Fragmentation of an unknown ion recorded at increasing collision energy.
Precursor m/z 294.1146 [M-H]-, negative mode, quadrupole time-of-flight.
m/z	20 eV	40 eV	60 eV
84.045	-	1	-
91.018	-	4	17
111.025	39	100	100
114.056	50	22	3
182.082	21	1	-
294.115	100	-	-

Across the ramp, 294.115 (C15H17FNO4-) is the base peak at the low end and 111.025 (C6H4FO-) at the high end.
Q: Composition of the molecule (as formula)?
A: C15H18FNO4
Q: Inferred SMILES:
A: c1(OCCCC(=O)N2CCC(C(=O)O)C2)ccc(F)cc1
